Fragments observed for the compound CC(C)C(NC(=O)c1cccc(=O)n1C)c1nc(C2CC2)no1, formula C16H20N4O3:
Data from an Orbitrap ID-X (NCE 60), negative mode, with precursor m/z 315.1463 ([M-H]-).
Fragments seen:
      No.       m/z     Abund
-----------------------------
        1    41.998       100
        2    80.026         6
        3    81.034         4
        4   108.045        45
        5   136.051         6
        6   139.051         7
